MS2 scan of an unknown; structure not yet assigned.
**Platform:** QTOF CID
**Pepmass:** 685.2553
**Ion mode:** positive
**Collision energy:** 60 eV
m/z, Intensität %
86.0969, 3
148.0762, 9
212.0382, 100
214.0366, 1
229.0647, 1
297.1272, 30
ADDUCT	[2M+H]+
FORMULA	C15H22N2O5S
GROUPS	carboxylic acid, amide, sulfonamide, benzene ring
SMILES	O=C(O)C(NC(=O)c1ccc(S(=O)(=O)N(C)C)cc1)C(C)(C)C
NAME	(2S)-2-{[4-(dimethylsulfamoyl)phenyl]formamido}-3,3-dimethylbutanoic acid
